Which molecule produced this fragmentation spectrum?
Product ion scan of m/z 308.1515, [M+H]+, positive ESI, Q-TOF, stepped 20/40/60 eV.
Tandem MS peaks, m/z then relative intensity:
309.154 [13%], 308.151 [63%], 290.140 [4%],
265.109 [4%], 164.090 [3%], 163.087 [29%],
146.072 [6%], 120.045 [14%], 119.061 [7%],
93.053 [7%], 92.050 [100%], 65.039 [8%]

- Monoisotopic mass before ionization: 307.1433
- What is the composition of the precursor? C17H18N5O+
- Give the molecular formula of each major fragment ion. 163.087 C9H11N2O+, 120.045 C7H6NO+, 92.050 C6H6N+
- m/z 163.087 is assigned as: C9H11N2O+
- Neutral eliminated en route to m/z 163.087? C8H7N3
- What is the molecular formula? C17H17N5O
- double_bond_equivalents: 12
- Groups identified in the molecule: amide; nitrile; pyridine; piperazine
- Annotated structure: Cc1cccc(C(=O)N2CCN(c3cc(C#N)ccn3)CC2)n1
